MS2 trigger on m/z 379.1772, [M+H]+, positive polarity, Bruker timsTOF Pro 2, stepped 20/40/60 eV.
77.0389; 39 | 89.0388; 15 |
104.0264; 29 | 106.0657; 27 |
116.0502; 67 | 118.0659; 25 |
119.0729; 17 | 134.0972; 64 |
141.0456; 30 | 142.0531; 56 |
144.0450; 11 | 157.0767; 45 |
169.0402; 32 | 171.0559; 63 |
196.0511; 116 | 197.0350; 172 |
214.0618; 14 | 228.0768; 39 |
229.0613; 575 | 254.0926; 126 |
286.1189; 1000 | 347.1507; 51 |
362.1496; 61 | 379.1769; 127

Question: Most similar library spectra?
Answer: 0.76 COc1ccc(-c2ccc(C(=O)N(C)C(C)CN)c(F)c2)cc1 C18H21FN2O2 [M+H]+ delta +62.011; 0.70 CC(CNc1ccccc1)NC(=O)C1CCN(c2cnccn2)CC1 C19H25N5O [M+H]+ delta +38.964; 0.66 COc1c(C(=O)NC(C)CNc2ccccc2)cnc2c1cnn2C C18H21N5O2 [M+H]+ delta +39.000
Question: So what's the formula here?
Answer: C21H22N4O3
Question: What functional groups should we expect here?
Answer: ester; amide; methoxy; aniline nitrogen; benzene ring; pyrazole
Question: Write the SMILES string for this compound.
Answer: N(CC(C)NC(=O)c1cc(C(=O)OC)nn1-c1ccccc1)c1ccccc1
